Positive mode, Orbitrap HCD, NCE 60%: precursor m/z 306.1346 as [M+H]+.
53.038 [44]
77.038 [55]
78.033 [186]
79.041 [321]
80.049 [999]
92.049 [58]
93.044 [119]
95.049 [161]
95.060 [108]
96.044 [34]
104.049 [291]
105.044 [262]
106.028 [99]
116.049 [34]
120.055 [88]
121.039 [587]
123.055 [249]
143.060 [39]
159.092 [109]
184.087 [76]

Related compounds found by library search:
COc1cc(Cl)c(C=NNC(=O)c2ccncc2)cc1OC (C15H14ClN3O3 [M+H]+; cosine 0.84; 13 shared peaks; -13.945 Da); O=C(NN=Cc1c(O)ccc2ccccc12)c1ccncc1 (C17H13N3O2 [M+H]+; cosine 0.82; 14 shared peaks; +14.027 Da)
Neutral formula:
C17H15N5O
Write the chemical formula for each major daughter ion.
159.092 C10H11N2+; 123.055 C6H7N2O+; 121.039 C6H5N2O+; 105.044 C6H5N2+; 93.044 C5H5N2+; 80.049 C5H6N+; 79.041 C5H5N+; 78.033 C5H4N+
What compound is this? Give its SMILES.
Cc1cn(-c2ccccc2)nc1C=NNC(=O)c1ccncc1
